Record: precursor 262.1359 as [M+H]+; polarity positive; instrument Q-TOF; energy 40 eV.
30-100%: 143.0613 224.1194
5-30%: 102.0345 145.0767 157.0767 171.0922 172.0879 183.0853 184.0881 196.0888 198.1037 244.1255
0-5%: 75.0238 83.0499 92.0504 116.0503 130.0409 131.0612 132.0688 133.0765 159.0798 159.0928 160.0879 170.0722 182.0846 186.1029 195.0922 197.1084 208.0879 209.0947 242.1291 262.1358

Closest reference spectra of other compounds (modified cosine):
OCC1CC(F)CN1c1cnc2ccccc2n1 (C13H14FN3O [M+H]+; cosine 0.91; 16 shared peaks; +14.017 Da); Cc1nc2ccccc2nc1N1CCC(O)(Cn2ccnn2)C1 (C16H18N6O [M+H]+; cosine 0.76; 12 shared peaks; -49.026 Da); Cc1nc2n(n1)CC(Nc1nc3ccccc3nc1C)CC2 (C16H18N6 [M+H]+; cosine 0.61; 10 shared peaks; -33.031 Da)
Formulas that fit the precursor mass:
C12H21FNO2P (-2.9 ppm), C14H16FN3O (+3.4 ppm), C11H20FN3OS (-9.5 ppm); 12 CHNOPSFCl formulas within 10 ppm
Which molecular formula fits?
C14H16FN3O
Fragment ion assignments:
244.1255 C14H15FN3+, 242.1291 C14H16N3O+, 186.1029 C11H12N3+, 102.0345 C4H5FNO+
What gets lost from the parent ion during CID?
H2O (water) to 244.1255; FH (hydrogen fluoride) to 242.1291
SMILES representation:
Cc1nc2ccccc2nc1N1CC(F)CC1CO
